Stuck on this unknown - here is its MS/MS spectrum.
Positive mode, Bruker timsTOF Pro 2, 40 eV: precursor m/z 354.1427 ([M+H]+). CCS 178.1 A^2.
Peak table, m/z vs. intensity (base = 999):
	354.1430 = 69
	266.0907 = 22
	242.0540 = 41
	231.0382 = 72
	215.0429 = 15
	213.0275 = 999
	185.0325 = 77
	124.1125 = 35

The [M+H]+ assignment implies a neutral mass of 354.1427 - 1.0073 = 353.1354 Da.
My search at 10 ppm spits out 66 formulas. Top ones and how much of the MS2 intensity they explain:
C13H24ClN3O6 +0.2 ppm, 100%
C12H24N3O7P +0.7 ppm, 100%
C17H18F3N3O2 +0.9 ppm, 100%
C15H15N9O2 +1.6 ppm, 100%
C19H19N3O4 -6.0 ppm, 100%
Candidates C17H18F3N3O2 and C15H15N9O2 explain the spectrum equally; C17H18F3N3O2 is correct (+0.9 ppm, RDBE 9).
Sub-formulas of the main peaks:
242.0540 C10H7F3N3O+, loss of C7H12O
213.0275 C9H4F3N2O+, loss of C8H15NO
185.0325 C8H4F3N2+, loss of C9H15NO2
124.1125 C8H14N+, loss of C9H5F3N2O2
Fragment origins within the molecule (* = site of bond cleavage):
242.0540 *CN(*)C(=O)c1cccn2cc(C(F)(F)F)nc12
213.0275 *C(=O)c1cccn2cc(C(F)(F)F)nc12
185.0325 *c1cccn2cc(C(F)(F)F)nc12
The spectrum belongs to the C17H18F3N3O2 compound FC(F)(F)c1cn2cccc(C(=O)N3CC(C)(C)C4COCC43)c2n1.
